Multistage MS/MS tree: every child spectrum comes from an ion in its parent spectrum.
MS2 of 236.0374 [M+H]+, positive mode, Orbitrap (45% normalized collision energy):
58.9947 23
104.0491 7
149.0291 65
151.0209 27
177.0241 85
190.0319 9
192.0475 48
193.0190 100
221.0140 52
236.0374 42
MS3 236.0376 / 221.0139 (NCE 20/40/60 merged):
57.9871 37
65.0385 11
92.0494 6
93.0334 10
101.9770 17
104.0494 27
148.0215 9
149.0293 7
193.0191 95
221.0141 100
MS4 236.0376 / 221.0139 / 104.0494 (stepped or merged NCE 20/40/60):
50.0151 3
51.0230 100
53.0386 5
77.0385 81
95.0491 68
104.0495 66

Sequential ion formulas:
C11H10NO3S+, minus CH3 gives C10H7NO3S+
formula	C11H9NO3S
smiles	COc1ccc(-c2ncc(C(=O)O)s2)cc1
